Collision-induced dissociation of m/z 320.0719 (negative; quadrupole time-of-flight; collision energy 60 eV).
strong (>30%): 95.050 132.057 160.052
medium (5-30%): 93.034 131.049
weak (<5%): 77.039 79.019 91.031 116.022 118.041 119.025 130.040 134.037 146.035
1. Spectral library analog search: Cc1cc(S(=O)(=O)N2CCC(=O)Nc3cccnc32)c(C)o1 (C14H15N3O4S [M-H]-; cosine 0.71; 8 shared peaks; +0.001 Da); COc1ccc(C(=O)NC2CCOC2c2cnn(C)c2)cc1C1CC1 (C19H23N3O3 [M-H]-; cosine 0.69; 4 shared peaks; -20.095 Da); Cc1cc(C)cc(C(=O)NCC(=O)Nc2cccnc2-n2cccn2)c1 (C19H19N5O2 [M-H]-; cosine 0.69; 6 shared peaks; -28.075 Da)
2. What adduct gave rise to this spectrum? [M-H]-
3. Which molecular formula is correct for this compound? C14H15N3O4S
4. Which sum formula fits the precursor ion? C14H14N3O4S-
5. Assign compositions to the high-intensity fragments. 160.052 C8H6N3O-; 146.035 C7H4N3O-; 134.037 C6H4N3O-; 132.057 C7H6N3-; 118.041 C6H4N3-; 95.050 C6H7O-; 93.034 C6H5O-; 79.019 C5H3O-
6. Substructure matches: lactam; sulfonamide; pyridine; furan
7. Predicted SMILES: Cc1cc(S(=O)(=O)N2c3ncccc3NC(=O)C2C)c(C)o1
